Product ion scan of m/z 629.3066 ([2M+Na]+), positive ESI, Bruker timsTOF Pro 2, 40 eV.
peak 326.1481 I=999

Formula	C16H21N3O3
Fragments	326.1481 C16H21N3NaO3+
